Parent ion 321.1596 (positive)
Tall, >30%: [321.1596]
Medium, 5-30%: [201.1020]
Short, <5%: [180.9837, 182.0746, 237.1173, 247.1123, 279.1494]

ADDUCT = [M+H]+
CANDIDATE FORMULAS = C20H20N2O2 (-0.5 ppm), C11H22FN6O2P (-0.8 ppm), C14H25ClF4O (-2.1 ppm), C13H17FN8O (+4.3 ppm), C8H23F2N6O3P (-4.4 ppm); 19 CHNOPSFCl formulas within 5 ppm
FORMULA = C20H20N2O2
FRAGMENTS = 201.1020 C12H13N2O+
SMILES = N1=C2c3cc(OC)ccc3CCC2C(c2ccccc2)N1C(C)=O
INSTRUMENT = Orbitrap ID-X
COLLISION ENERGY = 20% (normalized)
